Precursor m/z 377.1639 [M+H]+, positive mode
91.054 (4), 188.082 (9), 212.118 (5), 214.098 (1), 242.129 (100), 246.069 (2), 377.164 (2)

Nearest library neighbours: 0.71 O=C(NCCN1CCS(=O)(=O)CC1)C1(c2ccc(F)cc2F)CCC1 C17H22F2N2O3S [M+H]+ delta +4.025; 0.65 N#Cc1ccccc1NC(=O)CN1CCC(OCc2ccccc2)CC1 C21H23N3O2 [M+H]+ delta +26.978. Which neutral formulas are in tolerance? C16H26FN2O5P (+0.8 ppm), C18H24N4O3S (-0.8 ppm), C17H28O7S (+2.8 ppm); 47 CHNOPSFCl formulas within 5 ppm. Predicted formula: C18H24N4O3S. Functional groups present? nitrile; sulfonamide; pyridine; piperidine. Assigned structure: CN(C1CCCN(c2nc3c(cc2C#N)COCC3)C1)S(=O)(=O)C1CC1. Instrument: Orbitrap ID-X. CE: 30% (normalized).
